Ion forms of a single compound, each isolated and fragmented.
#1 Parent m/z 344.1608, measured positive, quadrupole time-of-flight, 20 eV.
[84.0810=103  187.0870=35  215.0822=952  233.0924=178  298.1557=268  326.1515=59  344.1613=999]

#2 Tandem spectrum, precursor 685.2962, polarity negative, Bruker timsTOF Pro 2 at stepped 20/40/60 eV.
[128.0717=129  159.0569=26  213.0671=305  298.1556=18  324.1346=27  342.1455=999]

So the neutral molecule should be 343.1535 from 344.1608 as [M+H]+, 343.1517 from 685.2962 as [2M-H]-.
1. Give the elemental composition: C18H21N3O4
2. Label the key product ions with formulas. from the [M+H]+ precursor, 326.1515 C18H20N3O3+, 298.1557 C17H20N3O2+, 215.0822 C12H11N2O2+, 187.0870 C11H11N2O+, 84.0810 C5H10N+
3. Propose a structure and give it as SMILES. O=C(CCCc1nc2ccccc2c(=O)[nH]1)NC1(C(=O)O)CCCC1
